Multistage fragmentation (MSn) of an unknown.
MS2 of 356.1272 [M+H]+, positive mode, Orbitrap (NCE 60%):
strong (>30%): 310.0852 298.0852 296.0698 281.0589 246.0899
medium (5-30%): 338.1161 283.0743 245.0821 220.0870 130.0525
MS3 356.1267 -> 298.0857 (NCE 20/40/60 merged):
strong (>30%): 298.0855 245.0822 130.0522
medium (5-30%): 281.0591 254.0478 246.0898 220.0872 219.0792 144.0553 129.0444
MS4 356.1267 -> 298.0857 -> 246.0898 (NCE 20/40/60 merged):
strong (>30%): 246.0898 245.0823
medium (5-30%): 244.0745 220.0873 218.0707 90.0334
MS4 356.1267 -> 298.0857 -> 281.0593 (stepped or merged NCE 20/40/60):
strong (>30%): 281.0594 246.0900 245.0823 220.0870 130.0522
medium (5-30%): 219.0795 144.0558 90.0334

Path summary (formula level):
C18H19ClN5O+ -(C3H6O)-> C15H13ClN5+ -(ClH3N)-> C15H10N4+
C18H19ClN5O+ -(C3H6O)-> C15H13ClN5+ -(H3N)-> C15H10ClN4+
{"formula": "C18H18ClN5O", "class": "Benzene and substituted derivatives / Aniline and substituted anilines", "smiles": "OCCCNc1cc(-c2ccnc(Nc3cccc(Cl)c3)n2)ccn1"}
